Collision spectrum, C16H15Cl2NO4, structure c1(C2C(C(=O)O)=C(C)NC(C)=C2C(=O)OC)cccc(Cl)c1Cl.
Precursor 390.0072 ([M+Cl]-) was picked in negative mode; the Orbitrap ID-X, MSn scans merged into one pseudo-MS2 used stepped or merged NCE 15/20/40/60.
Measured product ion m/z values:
164.0718 | 999
150.0562 | 491
208.0612 | 431
105.0585 | 382
149.0483 | 320
354.0301 | 69
106.0663 | 43
326.0356 | 32
